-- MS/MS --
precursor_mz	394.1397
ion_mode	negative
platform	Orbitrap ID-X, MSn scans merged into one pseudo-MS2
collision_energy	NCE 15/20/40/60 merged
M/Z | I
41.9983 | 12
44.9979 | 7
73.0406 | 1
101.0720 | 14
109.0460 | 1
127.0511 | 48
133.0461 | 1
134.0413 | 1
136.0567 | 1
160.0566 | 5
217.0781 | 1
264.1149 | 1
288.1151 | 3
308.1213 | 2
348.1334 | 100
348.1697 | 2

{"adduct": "[M+HCOO]-", "candidate_formulas": "C15H19F4N3O2 (+0.5 ppm), C15H20ClN7O (-0.8 ppm), C10H17F2N9O3 (-2.1 ppm), C13H24N3O6P (+3.5 ppm), C14H24ClF4NO2 (-4.8 ppm); 34 CHNOPSFCl formulas within 5 ppm", "formula": "C15H19F4N3O2", "diagnostic_ions": "41.9983 = cyanate", "smiles": "CCNC(=O)CNC(=O)C(NCC(F)(F)F)c1ccc(F)cc1C"}
